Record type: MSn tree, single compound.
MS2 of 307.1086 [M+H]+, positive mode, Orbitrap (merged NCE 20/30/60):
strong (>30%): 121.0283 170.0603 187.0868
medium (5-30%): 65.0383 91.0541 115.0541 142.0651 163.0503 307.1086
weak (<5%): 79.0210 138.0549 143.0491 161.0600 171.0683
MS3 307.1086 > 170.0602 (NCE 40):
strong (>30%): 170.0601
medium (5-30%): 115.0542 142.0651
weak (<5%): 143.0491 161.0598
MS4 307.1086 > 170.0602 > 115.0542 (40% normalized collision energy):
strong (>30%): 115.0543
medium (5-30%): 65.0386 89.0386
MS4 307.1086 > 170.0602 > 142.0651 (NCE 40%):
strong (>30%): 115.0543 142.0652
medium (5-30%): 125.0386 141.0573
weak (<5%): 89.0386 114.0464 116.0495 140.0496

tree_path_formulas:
C18H15N2O3+ -(C7H7NO2)-> C11H8NO+ -(C2HNO)-> C9H7+
C18H15N2O3+ -(C7H7NO2)-> C11H8NO+ -(CO)-> C10H8N+
Predicted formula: C18H14N2O3
State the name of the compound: HNASH
Inferred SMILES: O=C(NN=Cc1c(O)ccc2ccccc12)c1ccccc1O
